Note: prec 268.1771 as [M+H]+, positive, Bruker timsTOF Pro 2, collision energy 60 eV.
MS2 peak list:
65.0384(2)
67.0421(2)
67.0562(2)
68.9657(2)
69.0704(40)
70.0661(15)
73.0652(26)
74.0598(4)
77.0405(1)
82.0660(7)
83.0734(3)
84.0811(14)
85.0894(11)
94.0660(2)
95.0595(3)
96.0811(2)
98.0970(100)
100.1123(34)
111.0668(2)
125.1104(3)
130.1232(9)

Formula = C12H21N5O2
Smiles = COC(=O)C(NCc1nnnn1C1CC1)C(C)(C)C
